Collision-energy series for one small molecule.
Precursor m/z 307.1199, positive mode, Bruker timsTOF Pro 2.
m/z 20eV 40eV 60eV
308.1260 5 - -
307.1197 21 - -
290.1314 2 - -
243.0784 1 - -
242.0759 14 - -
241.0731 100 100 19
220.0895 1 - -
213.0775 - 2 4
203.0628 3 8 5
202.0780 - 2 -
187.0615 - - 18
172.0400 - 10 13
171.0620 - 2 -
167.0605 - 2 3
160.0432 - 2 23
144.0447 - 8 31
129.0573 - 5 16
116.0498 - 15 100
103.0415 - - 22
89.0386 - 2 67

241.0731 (C12H9N4O2+) dominates at low energy and 116.0498 (C8H6N+) at high energy.
{"adduct": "[M+H-H2O]+", "fragments": "241.0731 C12H9N4O2+; 187.0615 C9H7N4O+; 172.0400 C10H6NO2+; 144.0447 C9H6NO+; 116.0498 C8H6N+; 103.0415 C7H5N+; 89.0386 C7H5+", "formula": "C17H16N4O3", "name": "3-{[3-(1H-1,2,3-triazol-1-yl)phenyl]carbamoyl}bicyclo[2.2.1]hept-5-ene-2-carboxylic acid", "smiles": "C1C2C=CC1C(C(=O)Nc1cccc(-n3ccnn3)c1)C2C(=O)O"}
